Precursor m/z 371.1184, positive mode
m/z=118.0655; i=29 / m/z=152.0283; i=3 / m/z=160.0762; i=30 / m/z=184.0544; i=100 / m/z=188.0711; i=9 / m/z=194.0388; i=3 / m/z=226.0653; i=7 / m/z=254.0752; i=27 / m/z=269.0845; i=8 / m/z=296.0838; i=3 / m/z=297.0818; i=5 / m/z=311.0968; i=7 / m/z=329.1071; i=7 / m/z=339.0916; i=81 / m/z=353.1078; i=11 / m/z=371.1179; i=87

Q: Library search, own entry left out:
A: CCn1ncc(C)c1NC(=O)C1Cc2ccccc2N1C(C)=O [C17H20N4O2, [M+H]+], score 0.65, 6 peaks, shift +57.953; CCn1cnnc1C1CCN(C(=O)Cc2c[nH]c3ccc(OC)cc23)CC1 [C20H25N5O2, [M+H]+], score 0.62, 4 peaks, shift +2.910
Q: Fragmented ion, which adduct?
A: [M+H]+
Q: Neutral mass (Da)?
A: 370.1100
Q: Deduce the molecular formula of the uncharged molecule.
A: C18H18N4O3S
Q: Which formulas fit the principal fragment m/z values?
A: 353.1078 C18H17N4O2S+; 339.0916 C17H15N4O2S+; 329.1071 C16H17N4O2S+; 269.0845 C14H13N4S+; 254.0752 C14H12N3S+; 184.0544 C7H10N3OS+; 160.0762 C10H10NO+; 118.0655 C8H8N+
Q: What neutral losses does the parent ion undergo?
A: H2O (water) to 353.1078, CH4O (methanol) to 339.0916, C2H2O (ketene) to 329.1071
Q: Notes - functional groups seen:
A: amide, methoxy, benzene ring, thiazole
Q: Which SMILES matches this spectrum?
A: COCc1nc(Cc2noc(C3Cc4ccccc4N3C(C)=O)n2)cs1
Q: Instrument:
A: Bruker timsTOF Pro 2
Q: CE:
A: 20 eV
Q: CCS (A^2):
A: 182.2
